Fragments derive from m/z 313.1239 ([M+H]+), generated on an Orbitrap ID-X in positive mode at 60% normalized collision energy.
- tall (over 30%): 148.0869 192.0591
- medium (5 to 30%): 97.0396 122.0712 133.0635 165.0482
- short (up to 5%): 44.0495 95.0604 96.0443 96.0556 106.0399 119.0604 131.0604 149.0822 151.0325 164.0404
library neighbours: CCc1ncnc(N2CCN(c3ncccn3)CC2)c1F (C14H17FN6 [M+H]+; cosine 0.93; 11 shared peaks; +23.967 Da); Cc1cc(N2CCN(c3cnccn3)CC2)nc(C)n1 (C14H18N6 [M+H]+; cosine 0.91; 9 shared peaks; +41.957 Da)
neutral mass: 312.1157
candidate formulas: C13H25ClO4S (+1.3 ppm), C15H16N6S (+2.9 ppm), C7H17F5N6S (+3.4 ppm), C9H18F2N6O2S (-4.4 ppm); 23 CHNOPSFCl formulas within 5 ppm
formula: C15H16N6S
precursor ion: C15H17N6S+
smiles: Cc1csc2c(N3CCN(c4ncccn4)CC3)ncnc12
